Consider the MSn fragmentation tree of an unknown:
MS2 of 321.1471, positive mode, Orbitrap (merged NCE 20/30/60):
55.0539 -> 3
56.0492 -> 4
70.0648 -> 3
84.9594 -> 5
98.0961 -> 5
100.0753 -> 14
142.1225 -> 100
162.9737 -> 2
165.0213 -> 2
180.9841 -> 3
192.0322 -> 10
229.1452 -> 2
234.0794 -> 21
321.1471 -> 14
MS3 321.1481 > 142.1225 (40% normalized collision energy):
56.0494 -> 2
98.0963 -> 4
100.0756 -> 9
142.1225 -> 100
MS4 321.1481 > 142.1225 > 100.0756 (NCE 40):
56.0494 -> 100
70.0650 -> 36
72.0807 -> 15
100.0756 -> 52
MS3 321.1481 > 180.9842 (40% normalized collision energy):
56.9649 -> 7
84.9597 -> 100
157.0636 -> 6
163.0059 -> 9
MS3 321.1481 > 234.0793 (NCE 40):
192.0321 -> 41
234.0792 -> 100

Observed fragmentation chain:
C16H22ClN4O+ -(C8H6ClN3)-> C8H16NO+ -(C3H6)-> C5H10NO+
C16H22ClN4O+ -(C4H9NO)-> C12H13ClN3+
- Adduct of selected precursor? [M+H]+
- Which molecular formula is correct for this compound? C16H21ClN4O
- Give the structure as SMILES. Clc1ccc2c(NCCCCN3CCOCC3)ncnc2c1
